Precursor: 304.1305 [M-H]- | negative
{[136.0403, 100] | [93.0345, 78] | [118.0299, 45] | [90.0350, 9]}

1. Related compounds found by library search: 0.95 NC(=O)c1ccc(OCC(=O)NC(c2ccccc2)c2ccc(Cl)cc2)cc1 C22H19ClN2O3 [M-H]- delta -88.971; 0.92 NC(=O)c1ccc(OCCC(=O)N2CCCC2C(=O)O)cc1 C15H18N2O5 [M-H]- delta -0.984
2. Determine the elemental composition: C15H19N3O4
3. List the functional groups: amide, lactam, benzene ring
4. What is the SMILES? N(C(=O)COc1ccc(C(N)=O)cc1)C1C(=O)NCCC1C
5. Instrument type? Orbitrap ID-X, MSn scans merged into one pseudo-MS2
6. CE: merged NCE 20/30/40/60
